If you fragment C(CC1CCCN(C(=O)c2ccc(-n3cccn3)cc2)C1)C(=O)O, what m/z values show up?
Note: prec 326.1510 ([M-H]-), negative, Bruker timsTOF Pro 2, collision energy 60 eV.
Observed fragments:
peak_mz;RA (%);Annotation
116.050;10;C8H6N-
133.066;5;
142.054;78;C9H6N2-
143.061;100;C9H7N2-
169.041;10;C10H5N2O-
183.055;9;C11H7N2O-
253.138;6;
